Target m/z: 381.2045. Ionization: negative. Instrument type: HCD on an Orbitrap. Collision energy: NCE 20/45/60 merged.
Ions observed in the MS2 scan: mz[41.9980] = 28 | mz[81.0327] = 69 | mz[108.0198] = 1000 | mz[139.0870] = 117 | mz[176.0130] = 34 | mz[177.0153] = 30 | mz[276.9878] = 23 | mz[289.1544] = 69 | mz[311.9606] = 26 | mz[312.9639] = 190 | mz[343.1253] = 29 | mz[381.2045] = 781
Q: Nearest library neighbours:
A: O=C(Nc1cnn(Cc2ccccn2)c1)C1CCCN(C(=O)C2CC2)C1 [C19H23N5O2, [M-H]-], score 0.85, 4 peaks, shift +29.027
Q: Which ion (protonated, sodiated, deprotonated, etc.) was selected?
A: [M-H]-
Q: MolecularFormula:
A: C20H26N6O2
Q: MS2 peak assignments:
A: 289.1544 C14H19N5O2-; 108.0198 C4H2N3O-; 81.0327 C3H3N3-
Q: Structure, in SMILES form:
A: O=C(Nc1cnn(Cc2ccncc2)c1)C1CCCN(C(=O)N2CCCC2)C1
